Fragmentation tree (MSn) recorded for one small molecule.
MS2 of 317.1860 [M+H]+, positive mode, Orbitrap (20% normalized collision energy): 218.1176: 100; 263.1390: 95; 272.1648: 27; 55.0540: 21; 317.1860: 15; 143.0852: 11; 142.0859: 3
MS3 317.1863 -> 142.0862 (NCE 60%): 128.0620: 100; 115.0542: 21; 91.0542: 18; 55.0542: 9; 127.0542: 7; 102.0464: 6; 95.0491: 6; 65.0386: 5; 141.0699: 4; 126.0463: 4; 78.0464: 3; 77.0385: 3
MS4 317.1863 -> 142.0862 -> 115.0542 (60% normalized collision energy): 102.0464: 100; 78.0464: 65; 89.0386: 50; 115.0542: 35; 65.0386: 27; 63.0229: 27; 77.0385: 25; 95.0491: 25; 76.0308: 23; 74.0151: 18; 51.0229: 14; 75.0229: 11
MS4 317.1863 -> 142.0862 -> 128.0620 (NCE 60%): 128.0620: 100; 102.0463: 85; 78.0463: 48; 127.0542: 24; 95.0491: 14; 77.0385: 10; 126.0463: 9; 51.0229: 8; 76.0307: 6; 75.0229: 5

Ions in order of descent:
C18H25N2O3+ -(C11H13NO)-> C7H12NO2+
1. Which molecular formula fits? C18H24N2O3
2. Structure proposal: NC(=O)C1(c2ccccc2)CCN(C(=O)COCC2CC2)CC1
3. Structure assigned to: 1-[2-(cyclopropylmethoxy)acetyl]-4-phenylpiperidine-4-carboxamide
